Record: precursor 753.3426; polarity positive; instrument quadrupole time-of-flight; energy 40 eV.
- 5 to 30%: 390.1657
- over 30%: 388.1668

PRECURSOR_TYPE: [2M+Na]+
Write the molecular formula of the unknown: C18H27N3O3S
